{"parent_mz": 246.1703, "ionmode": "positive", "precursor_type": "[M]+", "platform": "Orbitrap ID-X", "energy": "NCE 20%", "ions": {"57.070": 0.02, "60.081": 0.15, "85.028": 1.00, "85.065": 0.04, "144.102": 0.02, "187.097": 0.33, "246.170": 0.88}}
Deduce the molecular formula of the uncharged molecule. C12H24NO4+. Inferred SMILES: CC(C)CC(=O)OC(CC(=O)O)C[N+](C)(C)C. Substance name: isovaleryl-l-carnitine. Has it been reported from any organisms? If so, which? Panax ginseng.
